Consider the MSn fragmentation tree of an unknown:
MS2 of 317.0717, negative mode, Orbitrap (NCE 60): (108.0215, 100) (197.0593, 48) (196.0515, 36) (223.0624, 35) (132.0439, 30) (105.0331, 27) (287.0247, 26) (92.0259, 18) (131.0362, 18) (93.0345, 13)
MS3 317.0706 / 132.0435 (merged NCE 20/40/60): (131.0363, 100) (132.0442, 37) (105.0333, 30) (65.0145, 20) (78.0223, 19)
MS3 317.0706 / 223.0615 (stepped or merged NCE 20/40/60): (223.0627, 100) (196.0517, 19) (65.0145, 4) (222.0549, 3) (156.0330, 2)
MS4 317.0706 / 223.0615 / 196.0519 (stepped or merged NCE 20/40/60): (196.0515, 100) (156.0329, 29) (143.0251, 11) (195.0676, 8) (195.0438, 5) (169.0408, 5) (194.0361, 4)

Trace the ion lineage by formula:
C14H13N4O3S-, minus C8H9O3S gives C6H4N4-
Question: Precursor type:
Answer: [M-H]-
Question: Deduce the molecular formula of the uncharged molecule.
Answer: C14H14N4O3S
Question: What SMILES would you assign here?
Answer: CCOc1ccccc1S(=O)(=O)Nc1cnc2ccnn2c1
